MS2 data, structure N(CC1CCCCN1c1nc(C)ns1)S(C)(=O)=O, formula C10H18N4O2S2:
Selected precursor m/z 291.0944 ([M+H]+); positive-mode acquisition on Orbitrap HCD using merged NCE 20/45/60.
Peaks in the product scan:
<peaks>
79.054=7
81.070=10
96.081=5
101.017=4
128.028=13
138.103=7
140.118=4
142.043=8
171.083=4
182.075=7
196.090=21
291.095=100
</peaks>
